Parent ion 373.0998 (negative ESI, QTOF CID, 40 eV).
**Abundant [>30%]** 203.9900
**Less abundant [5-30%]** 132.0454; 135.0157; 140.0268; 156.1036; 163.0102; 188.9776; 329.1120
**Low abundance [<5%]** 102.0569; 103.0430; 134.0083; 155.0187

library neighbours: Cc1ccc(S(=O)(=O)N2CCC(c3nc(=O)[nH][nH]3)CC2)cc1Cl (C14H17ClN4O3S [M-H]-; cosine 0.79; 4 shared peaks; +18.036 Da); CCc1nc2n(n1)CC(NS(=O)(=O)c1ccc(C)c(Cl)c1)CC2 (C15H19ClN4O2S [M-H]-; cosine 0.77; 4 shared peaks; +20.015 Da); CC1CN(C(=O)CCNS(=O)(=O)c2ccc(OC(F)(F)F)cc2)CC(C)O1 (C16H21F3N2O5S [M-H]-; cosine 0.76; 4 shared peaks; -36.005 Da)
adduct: [M-H]-
formula: C16H23ClN2O4S
fragments: 329.1120 C15H22ClN2O2S-; 203.9900 C7H7ClNO2S-; 156.1036 C8H14NO2-
neutral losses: CO2 (carbon dioxide) to 329.1120
name: 2-{[1-(2-chloro-3-methylbenzenesulfonyl)piperidin-4-yl](ethyl)amino}acetic acid
smiles: CCN(CC(=O)O)C1CCN(S(=O)(=O)c2cccc(C)c2Cl)CC1
